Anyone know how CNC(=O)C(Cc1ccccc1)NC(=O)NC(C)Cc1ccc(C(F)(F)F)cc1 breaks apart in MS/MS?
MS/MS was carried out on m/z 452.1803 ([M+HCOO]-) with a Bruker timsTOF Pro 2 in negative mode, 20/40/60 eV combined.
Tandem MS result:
```
85.0406 (16.5)
91.0554 (8.8)
103.0551 (7.8)
112.0278 (2.6)
159.0426 (7.5)
160.0767 (42.2)
177.1033 (42.0)
203.0822 (4.4)
220.1089 (100.0)
245.0902 (3.0)
406.1760 (49.5)
452.1790 (6.8)
```
Ion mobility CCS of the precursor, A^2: 203.0
